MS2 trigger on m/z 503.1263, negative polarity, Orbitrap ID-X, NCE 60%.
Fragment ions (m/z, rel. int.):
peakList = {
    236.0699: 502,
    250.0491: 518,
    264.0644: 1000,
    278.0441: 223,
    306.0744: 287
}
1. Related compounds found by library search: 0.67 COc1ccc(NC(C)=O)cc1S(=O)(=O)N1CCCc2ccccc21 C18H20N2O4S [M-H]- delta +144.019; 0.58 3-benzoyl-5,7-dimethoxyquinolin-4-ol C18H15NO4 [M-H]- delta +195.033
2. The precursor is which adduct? [M+HCOO]-
3. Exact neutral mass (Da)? 458.1278
4. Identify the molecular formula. C26H19FN2O5
5. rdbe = 18
6. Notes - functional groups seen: amide; ketone; benzene ring; pyridine; aryl fluoride
7. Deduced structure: O=C(Cn1cc(C(=O)c2ccccc2)c(=O)c2cc3c(cc21)OCCO3)Nc1ccc(F)cc1
